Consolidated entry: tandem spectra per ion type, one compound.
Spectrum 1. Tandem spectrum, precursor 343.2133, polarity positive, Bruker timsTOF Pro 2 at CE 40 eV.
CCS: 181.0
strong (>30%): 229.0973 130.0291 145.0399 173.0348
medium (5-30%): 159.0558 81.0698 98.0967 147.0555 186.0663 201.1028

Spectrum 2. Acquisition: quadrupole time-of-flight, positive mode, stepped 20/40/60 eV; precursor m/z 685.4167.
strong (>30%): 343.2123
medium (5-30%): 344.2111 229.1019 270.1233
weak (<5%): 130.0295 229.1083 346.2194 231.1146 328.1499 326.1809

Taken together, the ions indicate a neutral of 342.2060 from 343.2133 as [M+H]+, 342.2047 from 685.4167 as [2M+H]+.
Question: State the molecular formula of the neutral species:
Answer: C19H26N4O2
Question: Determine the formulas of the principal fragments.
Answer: from the [2M+H]+ precursor, 343.2123 C19H27N4O2+, 270.1233 C15H16N3O2+, 231.1146 C13H15N2O2+, 229.1083 C12H13N4O+, 130.0295 C8H4NO+
Question: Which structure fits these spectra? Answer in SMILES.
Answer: CC(C)Cn1nc(C(=O)N2CC(CN)CC2C)c2ccccc2c1=O
